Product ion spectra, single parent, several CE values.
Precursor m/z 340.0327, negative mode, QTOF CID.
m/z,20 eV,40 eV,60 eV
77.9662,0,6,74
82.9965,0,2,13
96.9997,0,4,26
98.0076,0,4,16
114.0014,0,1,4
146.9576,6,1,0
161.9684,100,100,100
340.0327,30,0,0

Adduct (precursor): [M-H]-
Fragment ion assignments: 161.9684 C4H4NO2S2-; 82.9965 C4H3S-; 77.9662 NO2S-
Formula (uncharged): C14H15NO5S2
Compound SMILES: COc1ccc(C(CC(=O)O)NS(=O)(=O)c2ccsc2)cc1
